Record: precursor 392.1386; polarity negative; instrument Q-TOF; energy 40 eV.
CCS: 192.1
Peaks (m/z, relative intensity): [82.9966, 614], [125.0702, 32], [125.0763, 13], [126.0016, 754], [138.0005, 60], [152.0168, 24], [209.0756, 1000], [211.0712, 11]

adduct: [M+HCOO]-
candidate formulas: C16H21N5O2S (-3.5 ppm), C13H22FN5O3S (-6.7 ppm), C11H27ClFN5S2 (+6.8 ppm), C14H28Cl2FNO3 (-7.6 ppm), C9H23F2N7OS2 (+8.8 ppm); 62 CHNOPSFCl formulas within 10 ppm
formula: C16H21N5O2S
smiles: O=C(NCCn1ccnc1)N1CCCN(C(=O)c2ccsc2)CC1
